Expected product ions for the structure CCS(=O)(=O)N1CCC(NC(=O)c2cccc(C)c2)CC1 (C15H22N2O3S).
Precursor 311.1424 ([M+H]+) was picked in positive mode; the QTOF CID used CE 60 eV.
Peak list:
          m/z    norm. int.    assignment
-----------------------------------------
       91.054           100         C7H7+
      119.050            16        C8H7O+
       65.039             5         C5H5+
       84.081             3       C5H10N+
CCS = 168.9
